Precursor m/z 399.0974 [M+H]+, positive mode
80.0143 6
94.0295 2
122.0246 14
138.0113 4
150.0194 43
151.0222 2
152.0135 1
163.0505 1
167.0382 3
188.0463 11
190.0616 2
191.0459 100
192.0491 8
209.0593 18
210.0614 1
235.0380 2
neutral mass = 398.0894
formula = C18H15ClN6O3
fragments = 191.0459 C9H7N2O3+; 188.0463 C9H6N3O2+
rdbe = 14
smiles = Cc1oc2ncn(C)c(=O)c2c1C(=O)Nc1nc(-c2ccccc2Cl)nn1C
instrument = Bruker timsTOF Pro 2
collision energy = 60 eV
ccs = 189.1
